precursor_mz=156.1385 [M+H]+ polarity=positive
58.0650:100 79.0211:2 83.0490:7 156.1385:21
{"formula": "C9H17NO", "precursor_ion": "C9H18NO+", "fragments": "83.0490 C5H7O+; 58.0650 C3H8N+", "class": "Piperidines / Piperidinones", "np_class": "Alkaloids / Lysine alkaloids", "smiles": "CC1(C)CC(=O)CC(C)(C)N1", "name": "Triacetonamine", "reported_from": "Caroxylon tetrandrum, Agelas oroides", "instrument": "Orbitrap ID-X", "collision_energy": "NCE 20"}
